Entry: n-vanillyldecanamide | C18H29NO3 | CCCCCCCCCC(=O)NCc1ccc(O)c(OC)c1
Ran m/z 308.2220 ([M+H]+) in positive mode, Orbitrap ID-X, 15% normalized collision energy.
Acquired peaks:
major: 137.0596. moderate: 155.1430. minor: 184.1699 / 308.2231.
